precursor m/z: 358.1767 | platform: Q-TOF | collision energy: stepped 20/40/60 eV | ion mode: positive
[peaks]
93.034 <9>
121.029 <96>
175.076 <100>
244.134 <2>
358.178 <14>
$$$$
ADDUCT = [M+H]+
NEUTRAL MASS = 357.1689
CANDIDATE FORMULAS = C19H23N3O4 (+1.6 ppm), C10H28N7O3PS (-5.0 ppm), C20H24FN3S (+5.4 ppm), C16H33Cl2NOS (+9.6 ppm); 55 CHNOPSFCl formulas within 10 ppm
FORMULA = C19H23N3O4
PRECURSOR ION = C19H24N3O4+
NAME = 4-cyclobutoxy-N-[(3S,4S)-4-[(1-methyl-1H-pyrazol-4-yl)oxy]oxolan-3-yl]benzamide
SMILES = Cn1cc(OC2COCC2NC(=O)c2ccc(OC3CCC3)cc2)cn1
